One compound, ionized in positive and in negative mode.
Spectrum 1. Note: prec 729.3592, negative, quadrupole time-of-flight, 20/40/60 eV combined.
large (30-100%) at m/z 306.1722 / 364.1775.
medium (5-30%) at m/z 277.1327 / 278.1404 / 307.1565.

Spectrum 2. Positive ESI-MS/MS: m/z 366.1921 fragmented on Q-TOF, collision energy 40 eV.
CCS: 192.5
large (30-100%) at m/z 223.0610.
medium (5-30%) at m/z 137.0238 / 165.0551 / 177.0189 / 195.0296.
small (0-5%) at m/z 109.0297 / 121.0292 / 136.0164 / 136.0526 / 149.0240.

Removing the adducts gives 365.1832 from 729.3592 as [2M-H]-; 365.1848 from 366.1921 as [M+H]+.
Formula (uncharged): C19H27NO6. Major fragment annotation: from the [2M-H]- precursor, 364.1775 C19H26NO6-; 307.1565 C17H23O5-; 306.1722 C17H24NO4-; 278.1404 C15H20NO4-. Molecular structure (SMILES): OC(=O)COc1ccc(C(=O)N2CCOCC2CC(C)C)cc1OCC.
